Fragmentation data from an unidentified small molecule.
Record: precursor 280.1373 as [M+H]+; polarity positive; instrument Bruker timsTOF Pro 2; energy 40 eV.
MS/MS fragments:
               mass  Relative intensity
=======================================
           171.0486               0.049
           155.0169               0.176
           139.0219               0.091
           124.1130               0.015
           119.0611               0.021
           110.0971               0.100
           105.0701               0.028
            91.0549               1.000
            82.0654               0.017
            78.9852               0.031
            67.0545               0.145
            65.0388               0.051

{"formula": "C15H21NO2S", "smiles": "Cc1ccc(S(=O)(=O)CC(C)NC2CC=CC2)cc1"}
